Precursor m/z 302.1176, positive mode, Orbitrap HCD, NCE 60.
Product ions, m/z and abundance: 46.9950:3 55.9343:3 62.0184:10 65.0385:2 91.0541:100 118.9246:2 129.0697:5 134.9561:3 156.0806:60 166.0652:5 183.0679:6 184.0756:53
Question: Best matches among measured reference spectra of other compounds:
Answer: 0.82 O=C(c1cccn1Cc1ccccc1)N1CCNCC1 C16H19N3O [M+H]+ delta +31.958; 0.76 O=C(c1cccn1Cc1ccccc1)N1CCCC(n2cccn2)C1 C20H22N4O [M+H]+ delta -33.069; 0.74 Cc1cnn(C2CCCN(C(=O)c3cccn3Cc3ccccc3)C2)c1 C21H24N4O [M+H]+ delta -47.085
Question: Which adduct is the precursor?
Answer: [M+H]+
Question: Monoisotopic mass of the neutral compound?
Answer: 301.1103
Question: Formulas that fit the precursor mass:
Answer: C20H15NO2 (+0.1 ppm), C10H13F2N7O2 (+1.5 ppm), C9H20FN3O5S (-1.5 ppm); 22 CHNOPSFCl formulas within 5 ppm
Question: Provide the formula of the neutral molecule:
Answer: C20H15NO2
Question: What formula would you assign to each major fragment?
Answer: 184.0756 C12H10NO+, 183.0679 C12H9NO+, 166.0652 C12H8N+, 156.0806 C11H10N+, 91.0541 C7H7+
Question: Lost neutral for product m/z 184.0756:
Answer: C8H6O
Question: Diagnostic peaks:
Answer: 91.0541 = benzyl/tropylium
Question: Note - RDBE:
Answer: 14
Question: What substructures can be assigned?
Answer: amide; benzene ring; furan
Question: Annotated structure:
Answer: O=C(Cc1ccccc1)Nc1ccc2c(c1)oc1ccccc12
Question: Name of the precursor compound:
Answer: N-Dibenzo[b,d]furan-3-yl-2-phenylacetamide
